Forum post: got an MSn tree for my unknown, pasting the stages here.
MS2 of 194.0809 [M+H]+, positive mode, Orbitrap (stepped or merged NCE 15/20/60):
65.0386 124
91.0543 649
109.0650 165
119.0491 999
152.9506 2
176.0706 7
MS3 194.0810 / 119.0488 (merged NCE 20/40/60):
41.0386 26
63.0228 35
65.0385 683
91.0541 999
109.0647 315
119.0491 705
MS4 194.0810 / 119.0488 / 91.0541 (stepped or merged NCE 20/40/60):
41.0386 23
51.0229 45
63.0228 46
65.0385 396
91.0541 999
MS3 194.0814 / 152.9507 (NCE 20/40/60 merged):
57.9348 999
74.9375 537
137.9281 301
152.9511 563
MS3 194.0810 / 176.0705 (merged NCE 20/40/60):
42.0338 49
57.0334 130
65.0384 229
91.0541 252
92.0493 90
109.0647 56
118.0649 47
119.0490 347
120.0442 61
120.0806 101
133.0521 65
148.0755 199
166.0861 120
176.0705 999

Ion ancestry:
C10H12NO3+, minus C2H5NO2 gives C8H7O+, minus CO gives C7H7+
C10H12NO3+, minus H2O gives C10H10NO2+
What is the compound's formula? C10H11NO3. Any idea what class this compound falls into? Organic acids and derivatives / Carboxylic acids and derivatives. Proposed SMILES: C(=O)(NCC(=O)O)c1cccc(C)c1. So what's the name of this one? 3-Methylhippuric acid.
